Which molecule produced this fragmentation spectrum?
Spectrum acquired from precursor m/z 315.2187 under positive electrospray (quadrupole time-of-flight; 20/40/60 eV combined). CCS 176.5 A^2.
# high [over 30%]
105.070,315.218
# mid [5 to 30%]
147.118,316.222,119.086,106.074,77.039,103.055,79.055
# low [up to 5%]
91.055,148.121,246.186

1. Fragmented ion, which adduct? [M+H]+
2. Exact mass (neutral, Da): 314.2107
3. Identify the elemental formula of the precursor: C18H27N4O+
4. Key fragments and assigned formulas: 147.118 C11H15+, 119.086 C9H11+, 105.070 C8H9+, 103.055 C8H7+, 77.039 C6H5+
5. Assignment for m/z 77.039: C6H5+
6. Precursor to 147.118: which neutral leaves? C7H12N4O
7. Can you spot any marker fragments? 91.055 = benzyl/tropylium; 77.039 = phenyl
8. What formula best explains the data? C18H26N4O
9. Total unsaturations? 8
10. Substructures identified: alcohol, tertiary amine, benzene ring, pyrrolidine
11. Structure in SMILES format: CC(C)Cc1ccccc1CN1CCC(O)(Cn2ccnn2)C1
12. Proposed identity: 1-{[2-(2-methylpropyl)phenyl]methyl}-3-[(1H-1,2,3-triazol-1-yl)methyl]pyrrolidin-3-ol
